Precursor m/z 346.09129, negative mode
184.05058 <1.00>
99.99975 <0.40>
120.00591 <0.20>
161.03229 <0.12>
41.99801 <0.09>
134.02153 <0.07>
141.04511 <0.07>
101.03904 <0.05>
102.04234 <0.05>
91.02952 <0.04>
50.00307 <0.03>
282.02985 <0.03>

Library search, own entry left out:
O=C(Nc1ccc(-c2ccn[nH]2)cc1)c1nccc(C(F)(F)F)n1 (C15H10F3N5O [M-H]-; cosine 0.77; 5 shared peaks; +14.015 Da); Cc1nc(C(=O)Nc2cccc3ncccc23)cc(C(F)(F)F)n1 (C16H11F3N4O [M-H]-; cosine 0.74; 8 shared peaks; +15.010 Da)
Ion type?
[M-H]-
Which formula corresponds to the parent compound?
C16H12F3N5O
Ion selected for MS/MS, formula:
C16H11F3N5O-
List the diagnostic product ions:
41.99801 = cyanate
Suggested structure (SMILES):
N(C(=O)c1cc(C(F)(F)F)nc(C)n1)c1cccc(-c2ccn[nH]2)c1
Which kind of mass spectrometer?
Orbitrap ID-X
Which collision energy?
60% (normalized)
